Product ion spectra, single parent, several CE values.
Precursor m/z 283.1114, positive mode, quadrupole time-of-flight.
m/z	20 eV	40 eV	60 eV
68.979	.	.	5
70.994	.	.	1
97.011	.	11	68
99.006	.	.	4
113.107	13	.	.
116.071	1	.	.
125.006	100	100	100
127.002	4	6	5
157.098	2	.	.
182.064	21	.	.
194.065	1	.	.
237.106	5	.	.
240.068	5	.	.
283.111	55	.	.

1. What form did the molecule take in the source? [M+H]+
2. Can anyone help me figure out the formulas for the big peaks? 182.064 C9H12NOS+; 125.006 C6H5OS+; 113.107 C6H13N2+; 97.011 C5H5S+
3. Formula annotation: C13H18N2O3S
4. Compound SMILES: Cc1cscc1C(=O)N1CCCN(CC(=O)O)CC1
